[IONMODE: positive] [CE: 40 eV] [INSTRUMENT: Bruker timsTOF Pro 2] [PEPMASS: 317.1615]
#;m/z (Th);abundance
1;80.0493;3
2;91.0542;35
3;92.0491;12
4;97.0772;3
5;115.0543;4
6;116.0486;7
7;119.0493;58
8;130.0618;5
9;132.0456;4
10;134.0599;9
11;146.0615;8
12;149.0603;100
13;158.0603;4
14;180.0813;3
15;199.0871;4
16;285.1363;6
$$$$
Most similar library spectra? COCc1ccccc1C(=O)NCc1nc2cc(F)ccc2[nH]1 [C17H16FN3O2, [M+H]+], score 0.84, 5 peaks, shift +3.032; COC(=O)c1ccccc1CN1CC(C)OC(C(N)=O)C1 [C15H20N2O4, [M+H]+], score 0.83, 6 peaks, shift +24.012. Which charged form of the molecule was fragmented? [M+H]+. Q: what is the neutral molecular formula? C16H20N4O3. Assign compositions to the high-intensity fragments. 149.0603 C9H9O2+; 119.0493 C8H7O+; 91.0542 C7H7+. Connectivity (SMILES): COCc1ccccc1C(=O)N1CC(OC)C(c2c[nH]nn2)C1.
